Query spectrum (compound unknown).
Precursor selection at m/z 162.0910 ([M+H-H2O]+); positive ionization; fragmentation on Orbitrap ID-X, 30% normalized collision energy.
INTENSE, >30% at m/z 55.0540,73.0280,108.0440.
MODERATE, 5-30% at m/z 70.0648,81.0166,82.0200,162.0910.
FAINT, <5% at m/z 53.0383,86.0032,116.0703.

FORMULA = C10H13NO2
SMILES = Cc1c(C(=O)O)ccn1CC1CC1
